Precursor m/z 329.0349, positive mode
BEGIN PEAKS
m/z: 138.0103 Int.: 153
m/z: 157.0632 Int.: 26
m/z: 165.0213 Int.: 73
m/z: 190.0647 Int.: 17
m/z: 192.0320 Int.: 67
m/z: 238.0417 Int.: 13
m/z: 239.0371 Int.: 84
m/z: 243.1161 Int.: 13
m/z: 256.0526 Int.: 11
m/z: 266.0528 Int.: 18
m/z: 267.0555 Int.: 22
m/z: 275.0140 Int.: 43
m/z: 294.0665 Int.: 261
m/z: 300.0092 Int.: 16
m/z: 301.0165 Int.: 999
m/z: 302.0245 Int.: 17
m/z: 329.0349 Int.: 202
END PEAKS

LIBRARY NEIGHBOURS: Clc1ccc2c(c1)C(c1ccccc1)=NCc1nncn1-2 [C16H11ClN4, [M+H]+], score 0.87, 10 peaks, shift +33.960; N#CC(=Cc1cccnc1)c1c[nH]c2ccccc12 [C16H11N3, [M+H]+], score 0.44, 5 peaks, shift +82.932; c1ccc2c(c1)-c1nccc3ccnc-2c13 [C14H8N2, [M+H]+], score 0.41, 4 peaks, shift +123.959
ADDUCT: [M+H]+
CANDIDATE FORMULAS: C8H13ClF4N2O3S (+1.4 ppm), C14H14ClFN2S2 (+1.6 ppm), C16H10Cl2N4 (-1.9 ppm), C8H15F3O6S2 (+4.3 ppm); 61 CHNOPSFCl formulas within 5 ppm
FORMULA: C16H10Cl2N4
FRAGMENTS: 294.0665 C16H11ClN4+, 192.0320 C9H7ClN3+, 138.0103 C7H5ClN+
NAME: 1-Desmethyl Triazolam
SMILES: Clc1ccc2c(c1)C(c1ccccc1Cl)=NCc1nncn1-2
INSTRUMENT: Orbitrap ID-X
COLLISION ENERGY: NCE 45%
